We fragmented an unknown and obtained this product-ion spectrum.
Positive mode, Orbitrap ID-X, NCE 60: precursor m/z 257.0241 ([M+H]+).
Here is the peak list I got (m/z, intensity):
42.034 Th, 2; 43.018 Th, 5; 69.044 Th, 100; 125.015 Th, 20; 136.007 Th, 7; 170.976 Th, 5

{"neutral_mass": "256.0170", "precursor_ion": "C11H11Cl2N2O+", "fragments": "170.976 C8H5Cl2+, 136.007 C8H5Cl+, 125.015 C7H6Cl+, 69.044 C3H5N2+, 43.018 C2H3O+", "diagnostic_ions": "125.015 = chlorobenzyl", "formula": "C11H10Cl2N2O", "rdbe": "7", "groups": "alcohol, benzene ring, imidazole, aryl chloride", "smiles": "C(C(O)c1ccc(Cl)cc1Cl)n1ccnc1"}
